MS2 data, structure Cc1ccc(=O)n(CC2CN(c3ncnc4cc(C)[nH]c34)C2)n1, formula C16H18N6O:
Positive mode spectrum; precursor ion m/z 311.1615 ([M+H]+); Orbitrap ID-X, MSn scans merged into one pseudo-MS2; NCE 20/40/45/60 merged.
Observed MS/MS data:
69.0333	7
132.0554	6	C7H6N3+
135.0914	6	C8H11N2+
149.0819	5	C7H9N4+
161.0819	31	C8H9N4+
163.0864	17	C9H11N2O+
201.1133	49	C11H13N4+
311.1609	100	C16H19N6O+
